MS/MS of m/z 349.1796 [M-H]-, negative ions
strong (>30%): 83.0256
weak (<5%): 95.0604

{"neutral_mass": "350.1867", "formula": "C16H23FN6O2", "smiles": "CCc1cc(C(=O)N(C)CC2CC(F)CN2Cc2noc(C)n2)[nH]n1", "instrument": "Bruker timsTOF Pro 2", "collision_energy": "60 eV", "ccs": "183.3"}
